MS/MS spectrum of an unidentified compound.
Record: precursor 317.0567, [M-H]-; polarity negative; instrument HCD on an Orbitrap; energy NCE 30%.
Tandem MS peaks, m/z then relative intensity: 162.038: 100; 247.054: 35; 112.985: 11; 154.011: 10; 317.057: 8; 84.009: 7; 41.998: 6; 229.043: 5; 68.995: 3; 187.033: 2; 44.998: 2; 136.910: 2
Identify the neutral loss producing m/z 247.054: CHF3
Elemental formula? C13H13F3N2O2S
Proposed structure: Cc1ccc(-c2c[nH]cc2C(=O)NCC(O)C(F)(F)F)s1
